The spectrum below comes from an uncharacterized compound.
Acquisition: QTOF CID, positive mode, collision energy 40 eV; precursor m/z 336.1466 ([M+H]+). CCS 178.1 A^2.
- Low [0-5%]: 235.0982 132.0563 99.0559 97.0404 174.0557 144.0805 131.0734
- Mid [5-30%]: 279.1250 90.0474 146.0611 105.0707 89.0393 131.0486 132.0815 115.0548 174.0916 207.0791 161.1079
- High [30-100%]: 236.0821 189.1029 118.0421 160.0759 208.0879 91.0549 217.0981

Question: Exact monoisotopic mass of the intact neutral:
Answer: 335.1382
Question: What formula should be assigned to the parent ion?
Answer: C18H18N5O2+
Question: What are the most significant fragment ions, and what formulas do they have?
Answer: 279.1250 C16H15N4O+, 236.0821 C14H10N3O+, 217.0981 C12H13N2O2+, 208.0879 C13H10N3+, 189.1029 C11H13N2O+, 160.0759 C10H10NO+, 118.0421 C6H4N3+, 91.0549 C7H7+
Question: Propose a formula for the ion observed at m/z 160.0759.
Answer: C10H10NO+
Question: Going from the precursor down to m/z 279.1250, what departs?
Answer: C2H3NO
Question: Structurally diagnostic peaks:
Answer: 91.0549 = benzyl/tropylium
Question: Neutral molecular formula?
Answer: C18H17N5O2
Question: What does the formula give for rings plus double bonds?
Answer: 13
Question: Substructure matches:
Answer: amide; lactam; aniline nitrogen; nitrile; benzene ring; pyridine; piperazine
Question: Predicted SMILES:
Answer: N#Cc1cccnc1NCc1ccc(C(=O)N2CCNC(=O)C2)cc1
